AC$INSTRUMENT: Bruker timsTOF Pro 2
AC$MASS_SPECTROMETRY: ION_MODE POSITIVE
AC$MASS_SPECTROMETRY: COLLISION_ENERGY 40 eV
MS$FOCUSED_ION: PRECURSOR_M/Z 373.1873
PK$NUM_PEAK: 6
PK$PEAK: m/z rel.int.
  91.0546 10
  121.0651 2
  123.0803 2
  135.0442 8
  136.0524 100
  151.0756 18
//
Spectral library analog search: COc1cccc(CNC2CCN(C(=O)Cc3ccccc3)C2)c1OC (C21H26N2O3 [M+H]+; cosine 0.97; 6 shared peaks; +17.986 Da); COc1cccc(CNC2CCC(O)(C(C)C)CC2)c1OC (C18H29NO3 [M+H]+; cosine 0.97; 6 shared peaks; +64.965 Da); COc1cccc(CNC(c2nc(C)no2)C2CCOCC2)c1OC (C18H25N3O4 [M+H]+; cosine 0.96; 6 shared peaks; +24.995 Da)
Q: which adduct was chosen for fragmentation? [M+H]+
If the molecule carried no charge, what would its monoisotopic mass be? 372.1798
Which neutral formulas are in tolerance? C19H30ClFN2S (-0.5 ppm), C19H24N4O4 (+0.7 ppm), C9H22F6N8O (-5.5 ppm); 71 CHNOPSFCl formulas within 10 ppm
Neutral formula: C19H24N4O4
Q: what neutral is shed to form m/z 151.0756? C10H14N4O2
Notable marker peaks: 91.0546 = benzyl/tropylium
In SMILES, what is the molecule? CCN1CC(C(=O)Nc2ccnn2Cc2cccc(OC)c2OC)CC1=O
